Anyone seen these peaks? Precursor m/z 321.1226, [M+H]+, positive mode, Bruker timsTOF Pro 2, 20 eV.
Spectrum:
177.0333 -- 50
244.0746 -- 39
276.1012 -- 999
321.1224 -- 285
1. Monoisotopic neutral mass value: 320.1148
2. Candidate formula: C14H16F4N2O2
3. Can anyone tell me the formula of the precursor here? C14H17F4N2O2+
4. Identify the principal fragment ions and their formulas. 276.1012 C13H14F4NO+, 244.0746 C12H10F4N+
5. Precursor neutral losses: CH3NO (formamide (or NH3 + CO)) to 276.1012
6. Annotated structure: COC1CC(C(N)=O)N(Cc2ccc(F)c(C(F)(F)F)c2)C1
